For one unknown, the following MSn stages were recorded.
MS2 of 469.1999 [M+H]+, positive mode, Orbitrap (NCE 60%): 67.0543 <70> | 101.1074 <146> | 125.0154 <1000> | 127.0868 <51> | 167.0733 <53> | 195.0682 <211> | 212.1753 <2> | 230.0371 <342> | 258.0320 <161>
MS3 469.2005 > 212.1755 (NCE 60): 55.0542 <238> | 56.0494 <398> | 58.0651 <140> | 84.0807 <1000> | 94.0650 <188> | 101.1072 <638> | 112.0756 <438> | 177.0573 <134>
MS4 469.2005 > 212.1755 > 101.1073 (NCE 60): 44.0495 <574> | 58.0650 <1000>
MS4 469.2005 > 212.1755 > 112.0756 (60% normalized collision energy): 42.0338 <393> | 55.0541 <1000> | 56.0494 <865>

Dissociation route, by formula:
C25H30ClN4O3+ -(C14H8ClNO2)-> C11H22N3O+ -(C6H9NO)-> C5H13N2+
C25H30ClN4O3+ -(C14H8ClNO2)-> C11H22N3O+ -(C5H12N2)-> C6H10NO+
formula: C25H29ClN4O3
smiles: CN1CCN(C(=O)C2CCN(C(=O)c3cc4occc4n3Cc3ccc(Cl)cc3)CC2)CC1
name: 1-(1-{4-[(4-CHLOROPHENYL)METHYL]-4H-FURO[3,2-B]PYRROLE-5-CARBONYL}PIPERIDINE-4-CARBONYL)-4-METHYLPIPERAZINE
